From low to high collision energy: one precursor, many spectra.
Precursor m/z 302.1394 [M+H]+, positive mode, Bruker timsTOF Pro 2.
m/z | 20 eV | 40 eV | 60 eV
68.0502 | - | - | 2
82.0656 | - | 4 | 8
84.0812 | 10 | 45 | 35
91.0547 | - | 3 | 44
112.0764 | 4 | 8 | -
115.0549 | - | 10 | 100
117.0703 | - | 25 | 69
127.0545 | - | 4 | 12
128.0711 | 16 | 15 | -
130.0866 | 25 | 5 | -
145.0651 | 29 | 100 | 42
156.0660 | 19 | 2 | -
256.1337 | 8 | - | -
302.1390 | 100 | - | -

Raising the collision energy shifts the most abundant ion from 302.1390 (C17H20NO4+) to 115.0549 (C9H7+).
Q: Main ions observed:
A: 156.0660 C7H10NO3+, 145.0651 C10H9O+, 130.0866 C6H12NO2+, 128.0711 C6H10NO2+, 127.0545 C10H7+, 117.0703 C9H9+, 115.0549 C9H7+, 91.0547 C7H7+
Q: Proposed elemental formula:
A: C17H19NO4
Q: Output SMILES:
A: CC(C(=O)N1CCC(C)(C(=O)O)C1)c1cc2ccccc2o1
